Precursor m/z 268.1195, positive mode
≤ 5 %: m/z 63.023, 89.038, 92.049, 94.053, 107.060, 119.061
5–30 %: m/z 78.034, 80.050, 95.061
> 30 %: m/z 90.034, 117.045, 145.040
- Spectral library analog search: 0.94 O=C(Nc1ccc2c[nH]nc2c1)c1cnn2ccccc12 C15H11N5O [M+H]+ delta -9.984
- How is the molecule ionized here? [M+H]+
- Top-ranked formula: C14H13N5O
- Interpreted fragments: 145.040 C8H5N2O+, 117.045 C7H5N2+, 90.034 C6H4N+, 80.050 C5H6N+, 78.034 C5H4N+
- Any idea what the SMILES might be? n1c[nH]c2c1CCN(C(=O)c1cnn3ccccc13)C2
- Name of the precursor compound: 5-{pyrazolo[1,5-a]pyridine-3-carbonyl}-3H,4H,5H,6H,7H-imidazo[4,5-c]pyridine
- MS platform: Bruker timsTOF Pro 2
- CE: 60 eV
- CCS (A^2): 166.8
